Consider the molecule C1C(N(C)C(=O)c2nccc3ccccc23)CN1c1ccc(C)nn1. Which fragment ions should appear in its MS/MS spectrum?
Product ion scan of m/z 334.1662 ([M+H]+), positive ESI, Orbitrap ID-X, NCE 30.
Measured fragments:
m/z,相対強度,帰属
122.0711,9,C6H8N3+
146.0598,5,
148.0867,100,C8H10N3+
205.1084,4,C10H13N4O+
211.0867,16,C13H11N2O+
213.1023,17,C13H13N2O+
225.1024,21,C14H13N2O+
275.1294,2,
316.1558,6,C19H18N5+
334.1664,32,C19H20N5O+
